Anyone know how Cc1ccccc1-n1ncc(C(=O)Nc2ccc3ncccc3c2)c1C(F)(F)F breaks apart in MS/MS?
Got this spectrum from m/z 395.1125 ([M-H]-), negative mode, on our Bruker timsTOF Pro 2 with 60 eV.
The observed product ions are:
moz = np.array([68.9969, 92.9961, 106.0668, 155.0620, 158.0412, 165.0447, 225.0659])
height = np.array([12, 13, 37, 100, 55, 7, 9])
annotation = ["CF3-", "", "", "C10H7N2-", "", "C11H5N2-", "C11H8F3N2-"]
